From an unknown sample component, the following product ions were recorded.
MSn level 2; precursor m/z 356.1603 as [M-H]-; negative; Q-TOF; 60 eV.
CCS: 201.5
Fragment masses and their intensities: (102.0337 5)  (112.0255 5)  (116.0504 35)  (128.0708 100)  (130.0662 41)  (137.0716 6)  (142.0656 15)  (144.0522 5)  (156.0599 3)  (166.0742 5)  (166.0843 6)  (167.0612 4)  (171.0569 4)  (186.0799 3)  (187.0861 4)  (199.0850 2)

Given [M-H]-, one obtains M = 356.1603 + 1.0073 = 357.1676 Da.
Mass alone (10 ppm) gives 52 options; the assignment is C19H23N3O4, error -3.6 ppm, RDBE 10.
Identify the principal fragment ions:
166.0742 C8H10N2O2-, loss of C11H12NO2
142.0656 C10H8N-, loss of C9H14N2O4
137.0716 C7H9N2O-, loss of C12H13NO3
130.0662 C9H8N-, loss of C10H14N2O4
128.0708 C6H10NO2-, loss of C13H12N2O2
116.0504 C8H6N-, loss of C11H16N2O4
102.0337 C7H4N-, loss of C12H18N2O4
For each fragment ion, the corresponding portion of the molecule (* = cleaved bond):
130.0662 *c1cc2ccccc2n1C
128.0708 *N1CCC(C(=O)O)CC1
116.0504 *c1cc2ccccc2n1*
The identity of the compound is c12ccccc1n(C)c(C(=O)N(C)CC(=O)N1CCC(C(=O)O)CC1)c2, formula C19H23N3O4.
